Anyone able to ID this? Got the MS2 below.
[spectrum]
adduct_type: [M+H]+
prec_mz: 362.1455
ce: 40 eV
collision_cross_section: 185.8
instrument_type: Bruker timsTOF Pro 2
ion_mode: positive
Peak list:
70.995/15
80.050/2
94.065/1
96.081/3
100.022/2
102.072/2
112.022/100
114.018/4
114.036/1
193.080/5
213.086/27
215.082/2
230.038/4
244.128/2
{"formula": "C17H20FN5OS", "groups": "amide; tertiary amine; nitrile; pyrrolidine; thiazole", "smiles": "Cc1nc(CN2CC(F)CC2CN(C)C(=O)c2cc(C#N)c[nH]2)cs1"}
